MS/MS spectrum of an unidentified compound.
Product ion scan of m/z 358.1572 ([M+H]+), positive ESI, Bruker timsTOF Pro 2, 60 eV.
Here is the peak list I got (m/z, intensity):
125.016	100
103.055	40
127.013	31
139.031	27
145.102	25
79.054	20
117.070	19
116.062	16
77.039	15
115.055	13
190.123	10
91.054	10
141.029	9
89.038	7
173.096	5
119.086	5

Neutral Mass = 357.1496
Diagnostic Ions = 125.016 = chlorobenzyl, 91.054 = benzyl/tropylium, 77.039 = phenyl
Formula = C21H24ClNO2
Rdbe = 10
Smiles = C(CO)C(NC(=O)C1C2C3CC4C5C3CC2C5C41)c1ccc(Cl)cc1
Name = N-[1-(4-chlorophenyl)-3-hydroxypropyl]pentacyclo[5.4.0.0^{2,6}.0^{3,10}.0^{5,9}]undecane-8-carboxamide
